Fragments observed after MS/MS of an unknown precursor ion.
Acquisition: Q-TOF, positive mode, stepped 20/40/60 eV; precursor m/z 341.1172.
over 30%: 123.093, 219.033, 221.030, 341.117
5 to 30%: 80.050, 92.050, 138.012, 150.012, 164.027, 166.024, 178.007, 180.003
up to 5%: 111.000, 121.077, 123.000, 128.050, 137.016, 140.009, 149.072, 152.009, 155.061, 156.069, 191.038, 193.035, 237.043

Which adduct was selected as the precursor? [M+H]+. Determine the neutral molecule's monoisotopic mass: 340.1091. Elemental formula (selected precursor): C18H18ClN4O+. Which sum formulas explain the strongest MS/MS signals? 219.033 C11H8ClN2O+; 149.072 C8H9N2O+; 123.093 C7H11N2+; 92.050 C6H6N+; 80.050 C5H6N+. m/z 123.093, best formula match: C7H11N2+. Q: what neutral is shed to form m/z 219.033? C7H10N2. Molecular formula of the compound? C18H17ClN4O. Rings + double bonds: 12. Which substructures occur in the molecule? amide; benzene ring; pyridine; imidazole; aryl chloride. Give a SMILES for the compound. Cc1[nH]c(-c2cccc(Cl)c2)nc1C(=O)N(C)Cc1ccccn1.
